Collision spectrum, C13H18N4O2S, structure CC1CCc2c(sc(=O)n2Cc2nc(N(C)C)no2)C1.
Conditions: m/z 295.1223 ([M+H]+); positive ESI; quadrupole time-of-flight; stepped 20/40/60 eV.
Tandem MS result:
126.0668 ... 1.000
154.0691 ... 0.697
112.0221 ... 0.313
182.0641 ... 0.309
71.0613 ... 0.261
210.0590 ... 0.141
98.0062 ... 0.071
170.0642 ... 0.055
83.0250 ... 0.029
93.0700 ... 0.026
CCS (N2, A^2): 239.4
